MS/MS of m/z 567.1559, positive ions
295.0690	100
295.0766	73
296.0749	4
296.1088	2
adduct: [2M+Na]+
neutral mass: 272.0831
formula: C11H16N2O4S
instrument: Bruker timsTOF Pro 2
collision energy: 20 eV
ccs: 215.5
